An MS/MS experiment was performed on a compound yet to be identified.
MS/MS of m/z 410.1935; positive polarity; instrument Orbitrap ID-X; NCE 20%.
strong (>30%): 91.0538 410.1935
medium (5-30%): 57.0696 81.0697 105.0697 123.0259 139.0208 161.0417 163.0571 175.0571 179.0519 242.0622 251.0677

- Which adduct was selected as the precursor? [M+H]+
- Molecular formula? C20H31N3O2S2
- Enter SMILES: CCCCCCCCCCCCc1ccc(S(=O)(=O)Nc2nncs2)cc1
